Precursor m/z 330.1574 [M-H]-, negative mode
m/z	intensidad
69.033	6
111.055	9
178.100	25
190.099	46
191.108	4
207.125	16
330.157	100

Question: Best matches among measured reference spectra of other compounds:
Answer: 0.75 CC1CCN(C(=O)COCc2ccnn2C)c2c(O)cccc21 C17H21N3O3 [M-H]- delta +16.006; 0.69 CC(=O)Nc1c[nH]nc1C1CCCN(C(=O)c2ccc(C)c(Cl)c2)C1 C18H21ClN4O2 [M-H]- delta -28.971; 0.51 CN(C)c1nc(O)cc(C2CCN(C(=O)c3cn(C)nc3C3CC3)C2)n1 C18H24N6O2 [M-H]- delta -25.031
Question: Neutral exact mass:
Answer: 331.1644
Question: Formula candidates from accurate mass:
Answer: C16H21N5O3 (+0.7 ppm), C9H26FN7OS2 (+6.8 ppm), C13H25N5O3S (-9.5 ppm); 35 CHNOPSFCl formulas within 10 ppm
Question: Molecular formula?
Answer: C16H21N5O3
Question: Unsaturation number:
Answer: 9
Question: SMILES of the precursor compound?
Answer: Cn1c(C2C(C3CC3)CCN2C(=O)CCc2ccon2)n[nH]c1=O
Question: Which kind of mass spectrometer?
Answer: Bruker timsTOF Pro 2
Question: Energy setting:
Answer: stepped 20/40/60 eV
Question: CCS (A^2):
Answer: 178.9
